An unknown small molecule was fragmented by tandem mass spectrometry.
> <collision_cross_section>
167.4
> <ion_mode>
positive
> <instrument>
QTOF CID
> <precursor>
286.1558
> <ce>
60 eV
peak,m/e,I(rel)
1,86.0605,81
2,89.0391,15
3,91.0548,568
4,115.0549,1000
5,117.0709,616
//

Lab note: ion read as [M+H]+, so M = 286.1558 - 1.0073 = 285.1485 Da.
Of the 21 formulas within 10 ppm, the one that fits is C16H19N3O2 (+2.8 ppm, RDBE 9).
Fragments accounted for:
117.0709 C9H9+, loss of C7H11N3O2
115.0549 C9H7+, loss of C7H13N3O2
91.0548 C7H7+, loss of C9H13N3O2; benzyl/tropylium
86.0605 C4H8NO+, loss of C12H12N2O
Suggested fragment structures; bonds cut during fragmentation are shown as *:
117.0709 *C1Cc2ccccc2C1
115.0549 *C1Cc2ccccc2C1
Formula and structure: C16H19N3O2; CCc1onc(C)c1NC(=O)NC1Cc2ccccc2C1
